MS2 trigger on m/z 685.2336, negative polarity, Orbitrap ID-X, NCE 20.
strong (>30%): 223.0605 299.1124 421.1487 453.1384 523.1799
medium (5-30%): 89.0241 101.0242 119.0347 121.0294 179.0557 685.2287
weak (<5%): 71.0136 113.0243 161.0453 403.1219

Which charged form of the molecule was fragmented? [M-H]-. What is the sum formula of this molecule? C31H42O17. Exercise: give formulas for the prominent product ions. 523.1799 C25H31O12-; 453.1384 C21H25O11-; 299.1124 C14H19O7-. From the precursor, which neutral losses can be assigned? C6H10O5 (an anhydrohexose) to 523.1799. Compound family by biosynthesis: Terpenoids; Monoterpenoids. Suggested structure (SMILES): CC=C1C(OC2OC(CO)C(O)C(O)C2O)OC=C(C(=O)OC)C1CC(=O)OCC1OC(OCCc2ccc(O)cc2)C(O)C(O)C1O. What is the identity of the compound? Nuezhenide. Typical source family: Oleaceae.
